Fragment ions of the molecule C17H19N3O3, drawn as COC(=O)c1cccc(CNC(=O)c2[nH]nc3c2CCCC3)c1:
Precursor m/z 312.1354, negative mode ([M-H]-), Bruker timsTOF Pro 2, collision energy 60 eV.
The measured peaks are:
strong (>30%): 93.046 [C5H5N2-] 119.062 [C7H7N2-] 121.078 [C7H9N2-]
medium (5-30%): 117.047 [C7H5N2-]
weak (<5%): 78.034 [C5H4N-] 102.034 [C7H4N-]
CCS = 184.7
